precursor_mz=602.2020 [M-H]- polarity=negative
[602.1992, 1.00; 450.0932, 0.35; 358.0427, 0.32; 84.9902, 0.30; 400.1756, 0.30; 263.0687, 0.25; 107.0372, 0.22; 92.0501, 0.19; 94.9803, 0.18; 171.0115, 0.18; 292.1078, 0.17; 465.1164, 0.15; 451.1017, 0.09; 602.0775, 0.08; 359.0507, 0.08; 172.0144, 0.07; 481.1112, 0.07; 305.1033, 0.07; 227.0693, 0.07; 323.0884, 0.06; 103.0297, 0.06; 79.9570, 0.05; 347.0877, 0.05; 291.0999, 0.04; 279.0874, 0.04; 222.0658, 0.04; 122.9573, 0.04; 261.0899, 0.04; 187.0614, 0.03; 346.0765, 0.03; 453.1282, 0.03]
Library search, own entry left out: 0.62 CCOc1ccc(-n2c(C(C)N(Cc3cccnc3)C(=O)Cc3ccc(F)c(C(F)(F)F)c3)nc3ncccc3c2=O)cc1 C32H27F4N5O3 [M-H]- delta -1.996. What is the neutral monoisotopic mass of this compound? 603.2093. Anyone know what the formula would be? C32H28F3N5O4. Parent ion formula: C32H27F3N5O4-. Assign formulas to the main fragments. 305.1033 C17H13N4O2-; 103.0297 C6H3N2-; 92.0501 C6H6N-; 84.9902 CF3O-. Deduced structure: CCOc1ccc(-n2c(C(C)N(Cc3cccnc3)C(=O)Cc3ccc(OC(F)(F)F)cc3)nc3ncccc3c2=O)cc1. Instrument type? Orbitrap ID-X. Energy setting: merged NCE 20/45/60.
